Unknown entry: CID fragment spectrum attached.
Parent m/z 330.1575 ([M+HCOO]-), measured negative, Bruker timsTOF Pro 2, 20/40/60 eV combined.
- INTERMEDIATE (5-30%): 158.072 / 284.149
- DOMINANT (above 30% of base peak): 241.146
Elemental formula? C15H19N5O
Enter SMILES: Cc1cccc2c(NC3CCCN(C(N)=O)C3)ncnc12
